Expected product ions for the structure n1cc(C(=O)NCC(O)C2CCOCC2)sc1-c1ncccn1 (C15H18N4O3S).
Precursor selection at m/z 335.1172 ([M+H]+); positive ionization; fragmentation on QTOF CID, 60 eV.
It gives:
79.0293 16
93.0453 19
106.0401 21
120.0562 46
123.0015 10
135.0024 3
136.0093 3
137.0171 18
162.0126 100
164.0282 98
166.0249 5
190.0068 13
219.0345 4
CCS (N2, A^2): 184.1
